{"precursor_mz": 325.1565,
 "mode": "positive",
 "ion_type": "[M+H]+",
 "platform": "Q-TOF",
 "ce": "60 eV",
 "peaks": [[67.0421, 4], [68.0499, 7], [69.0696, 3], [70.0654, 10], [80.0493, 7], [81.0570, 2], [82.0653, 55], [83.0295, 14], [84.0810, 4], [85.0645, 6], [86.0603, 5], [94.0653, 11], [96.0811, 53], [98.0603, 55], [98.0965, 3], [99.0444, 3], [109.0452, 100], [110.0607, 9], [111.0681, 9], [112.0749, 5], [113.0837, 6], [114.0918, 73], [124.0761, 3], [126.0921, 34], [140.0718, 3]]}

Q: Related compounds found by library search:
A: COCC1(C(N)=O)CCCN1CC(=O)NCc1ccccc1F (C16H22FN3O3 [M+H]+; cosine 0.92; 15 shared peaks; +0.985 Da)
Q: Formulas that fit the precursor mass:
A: C16H21FN2O4 (+2.1 ppm), C13H26Cl2N4O (+2.6 ppm), C12H20N8OS (+3.5 ppm), C10H22FN6O3P (+5.3 ppm); 42 CHNOPSFCl formulas within 10 ppm
Q: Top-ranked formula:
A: C16H21FN2O4
Q: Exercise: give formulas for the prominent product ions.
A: 126.0921 C7H12NO+; 114.0918 C6H12NO+; 109.0452 C7H6F+; 98.0603 C5H8NO+; 96.0811 C6H10N+; 94.0653 C6H8N+; 82.0653 C5H8N+; 70.0654 C4H8N+
Q: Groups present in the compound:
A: carboxylic acid, amide, methoxy, tertiary amine, benzene ring, pyrrolidine, aryl fluoride
Q: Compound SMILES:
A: COCC1(C(=O)O)CCCN1CC(=O)NCc1ccc(F)cc1
